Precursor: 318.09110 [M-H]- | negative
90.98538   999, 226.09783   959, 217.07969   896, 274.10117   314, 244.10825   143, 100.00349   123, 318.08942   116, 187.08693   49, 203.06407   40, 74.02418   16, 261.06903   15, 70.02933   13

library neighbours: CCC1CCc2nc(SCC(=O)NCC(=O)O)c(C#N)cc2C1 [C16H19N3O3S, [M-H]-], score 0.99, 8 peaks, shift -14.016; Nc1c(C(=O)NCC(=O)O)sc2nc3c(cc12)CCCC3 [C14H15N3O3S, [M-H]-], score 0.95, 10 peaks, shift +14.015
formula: C15H17N3O3S
fragments: 274.10117 C14H16N3OS-, 217.07969 C12H13N2S-, 203.06407 C11H11N2S-, 100.00349 C3H2NO3-
neutral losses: CO2 (carbon dioxide) to 274.10117
smiles: N#Cc1cc2c(nc1SCC(=O)NCC(=O)O)CCCCC2
instrument: Orbitrap ID-X
collision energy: 20% (normalized)
